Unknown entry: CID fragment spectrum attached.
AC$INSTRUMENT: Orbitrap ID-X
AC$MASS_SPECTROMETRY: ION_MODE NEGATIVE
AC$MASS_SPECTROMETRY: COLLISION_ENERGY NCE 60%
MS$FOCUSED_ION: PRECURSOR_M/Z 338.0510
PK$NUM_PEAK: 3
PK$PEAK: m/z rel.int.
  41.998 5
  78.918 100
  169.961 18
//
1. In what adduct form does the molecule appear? [M-H]-
2. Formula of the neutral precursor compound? C14H18BrN3O2
3. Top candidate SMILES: O=C(CN1CCC(C(N)=O)CC1)Nc1ccc(Br)cc1
